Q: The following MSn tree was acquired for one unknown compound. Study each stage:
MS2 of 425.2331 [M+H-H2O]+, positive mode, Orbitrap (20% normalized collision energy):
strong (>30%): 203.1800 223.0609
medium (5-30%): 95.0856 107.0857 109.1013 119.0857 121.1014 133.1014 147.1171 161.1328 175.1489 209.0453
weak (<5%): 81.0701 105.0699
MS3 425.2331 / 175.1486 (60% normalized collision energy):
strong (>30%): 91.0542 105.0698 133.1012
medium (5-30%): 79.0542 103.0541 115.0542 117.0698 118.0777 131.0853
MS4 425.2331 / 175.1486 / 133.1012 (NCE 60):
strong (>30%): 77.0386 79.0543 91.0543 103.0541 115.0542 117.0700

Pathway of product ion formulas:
C26H33O5+, minus C13H14O5 gives C13H19+, minus C3H6 gives C10H13+
Q: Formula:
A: C26H34O6
Q: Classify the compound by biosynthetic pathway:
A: Shikimates and Phenylpropanoids / Coumarins
Q: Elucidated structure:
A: C1CC(O)C(C)(C)C2CC=C(C)C(COc3c(OC)cc4ccc(=O)oc4c3OC)C12C
